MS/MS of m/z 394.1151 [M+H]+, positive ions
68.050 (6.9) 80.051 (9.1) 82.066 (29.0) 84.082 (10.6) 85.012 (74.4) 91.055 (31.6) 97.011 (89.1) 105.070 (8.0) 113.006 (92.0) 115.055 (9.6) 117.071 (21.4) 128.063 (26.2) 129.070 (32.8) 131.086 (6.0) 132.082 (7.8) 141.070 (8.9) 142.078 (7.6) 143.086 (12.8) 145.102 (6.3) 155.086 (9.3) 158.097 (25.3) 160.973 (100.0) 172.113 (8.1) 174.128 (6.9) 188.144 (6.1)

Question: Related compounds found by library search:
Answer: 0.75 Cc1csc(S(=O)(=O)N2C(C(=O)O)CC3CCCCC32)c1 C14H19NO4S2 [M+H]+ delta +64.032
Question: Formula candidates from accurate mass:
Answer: C19H23NO4S2 (+2.5 ppm), C19H24ClN3S2 (-5.6 ppm), C19H16ClN7O (-6.8 ppm), C22H17F2N3S (-8.4 ppm), C10H25Cl2N7O3S (-9.8 ppm); 146 CHNOPSFCl formulas within 10 ppm
Question: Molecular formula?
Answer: C19H23NO4S2
Question: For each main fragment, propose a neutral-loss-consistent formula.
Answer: 160.973 C5H5O2S2+, 129.070 C10H9+, 97.011 C5H5S+, 91.055 C7H7+, 85.012 C4H5S+
Question: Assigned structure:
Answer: Cc1ccsc1S(=O)(=O)N1CCC(C(CC(=O)O)c2ccccc2)CC1
Question: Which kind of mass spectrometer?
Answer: Bruker timsTOF Pro 2
Question: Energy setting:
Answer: 60 eV
Question: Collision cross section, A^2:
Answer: 188.0
